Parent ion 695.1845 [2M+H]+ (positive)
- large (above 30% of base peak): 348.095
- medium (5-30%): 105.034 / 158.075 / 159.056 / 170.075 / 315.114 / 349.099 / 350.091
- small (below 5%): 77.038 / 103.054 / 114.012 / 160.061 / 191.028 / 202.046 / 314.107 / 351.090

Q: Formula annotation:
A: C15H17N5OS2
Q: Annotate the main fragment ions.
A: 159.056 C9H7N2O+; 158.075 C6H12N3S+
Q: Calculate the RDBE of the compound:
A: 10
Q: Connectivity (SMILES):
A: CC(C)CNc1nnc(SCc2nnc(-c3ccccc3)o2)s1
Q: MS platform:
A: Bruker timsTOF Pro 2
Q: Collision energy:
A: stepped 20/40/60 eV
Q: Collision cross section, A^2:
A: 258.2
